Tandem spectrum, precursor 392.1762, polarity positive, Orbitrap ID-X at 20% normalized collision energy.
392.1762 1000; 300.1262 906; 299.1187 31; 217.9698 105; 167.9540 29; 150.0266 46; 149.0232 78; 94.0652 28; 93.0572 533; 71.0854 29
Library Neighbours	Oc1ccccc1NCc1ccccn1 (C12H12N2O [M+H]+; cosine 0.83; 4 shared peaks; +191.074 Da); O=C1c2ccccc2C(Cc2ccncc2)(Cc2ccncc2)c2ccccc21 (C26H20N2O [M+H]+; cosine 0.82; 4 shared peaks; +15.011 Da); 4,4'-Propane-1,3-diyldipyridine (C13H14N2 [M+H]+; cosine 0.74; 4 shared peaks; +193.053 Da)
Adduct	[M+H]+
Candidate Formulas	C26H21N3O (+1.2 ppm), C14H24F2N7O2P (-2.0 ppm), C18H25F4N3S (-4.1 ppm); 52 CHNOPSFCl formulas within 5 ppm
Formula	C26H21N3O
Fragments	300.1262 C20H16N2O+, 299.1187 C20H15N2O+, 93.0572 C6H7N+
Name	Linopirdine
Smiles	O=C1N(c2ccccc2)c2ccccc2C1(Cc1ccncc1)Cc1ccncc1
